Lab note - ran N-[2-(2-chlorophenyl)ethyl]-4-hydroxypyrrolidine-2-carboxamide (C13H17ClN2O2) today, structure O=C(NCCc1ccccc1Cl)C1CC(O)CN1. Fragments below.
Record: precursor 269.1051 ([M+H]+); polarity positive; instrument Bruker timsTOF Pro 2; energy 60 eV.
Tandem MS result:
```text
peak 68.050 / 35.0
peak 77.039 / 36.6
peak 86.061 / 100.0
peak 102.047 / 3.5
peak 103.056 / 83.0
peak 139.031 / 20.8
```
Collision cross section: 159.4
